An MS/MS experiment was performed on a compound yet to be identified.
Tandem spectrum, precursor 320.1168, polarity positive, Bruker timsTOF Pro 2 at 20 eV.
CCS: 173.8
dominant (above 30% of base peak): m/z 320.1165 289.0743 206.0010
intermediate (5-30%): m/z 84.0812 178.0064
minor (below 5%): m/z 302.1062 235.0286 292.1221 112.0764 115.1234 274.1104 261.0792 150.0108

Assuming [M+H]+, subtracting the adduct gives 320.1168 - 1.0073 = 319.1095 Da for the neutral.
Accurate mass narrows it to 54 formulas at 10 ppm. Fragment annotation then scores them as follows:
C11H15F2N5O4 +1.0 ppm, 99%
C9H17F4N5OS +1.7 ppm, 99%
C16H18ClN3O2 +2.4 ppm, 99%
Fragments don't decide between C16H18ClN3O2 and C11H15F2N5O4 here. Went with C16H18ClN3O2 (+2.4 ppm, RDBE 9).
Product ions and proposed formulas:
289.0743 C15H14ClN2O2+, loss of methylamine (CH5N)
206.0010 C10H5ClNO2+, loss of C6H14N2
178.0064 C9H5ClNO+, loss of C7H14N2O
84.0812 C5H10N+, loss of C11H9ClN2O2; tetrahydropyridinium (piperidine type)
Fragments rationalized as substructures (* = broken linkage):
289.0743 *C1CCCN(C(=O)c2conc2-c2ccc(Cl)cc2)C1
206.0010 *C(=O)c1conc1-c1ccc(Cl)cc1
178.0064 *c1conc1-c1ccc(Cl)cc1
Result: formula C16H18ClN3O2, SMILES CNC1CCCN(C(=O)c2conc2-c2ccc(Cl)cc2)C1
